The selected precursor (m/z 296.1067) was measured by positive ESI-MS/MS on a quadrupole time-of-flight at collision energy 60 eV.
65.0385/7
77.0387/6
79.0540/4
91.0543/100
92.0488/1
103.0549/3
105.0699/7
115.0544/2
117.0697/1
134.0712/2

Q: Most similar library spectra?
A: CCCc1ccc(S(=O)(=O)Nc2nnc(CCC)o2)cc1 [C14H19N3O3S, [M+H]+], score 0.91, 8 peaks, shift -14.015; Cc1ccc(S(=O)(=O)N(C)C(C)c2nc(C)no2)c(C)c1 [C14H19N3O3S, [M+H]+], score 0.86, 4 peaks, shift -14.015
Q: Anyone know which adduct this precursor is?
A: [M+H]+
Q: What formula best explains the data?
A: C13H17N3O3S
Q: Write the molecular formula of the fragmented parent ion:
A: C13H18N3O3S+
Q: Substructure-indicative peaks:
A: 77.0387 = phenyl
Q: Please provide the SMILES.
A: Cc1nc(NS(=O)(=O)c2ccccc2C(C)(C)C)no1
